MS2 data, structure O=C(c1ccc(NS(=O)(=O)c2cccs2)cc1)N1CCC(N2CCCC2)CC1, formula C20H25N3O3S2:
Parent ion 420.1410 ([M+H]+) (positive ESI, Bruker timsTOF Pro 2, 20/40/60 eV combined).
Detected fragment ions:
```
- 98.9899 ... 2
- 118.0293 ... 3 = C7H4NO+
- 119.0370 ... 10 = C7H5NO+
- 146.9575 ... 12 = C4H3O2S2+
- 155.1550 ... 4 = C9H19N2+
- 181.9914 ... 15 = C7H4NO3S+
- 265.9958 ... 100 = C11H8NO3S2+
- 420.1434 ... 87 = C20H26N3O3S2+
```
CCS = 203.8
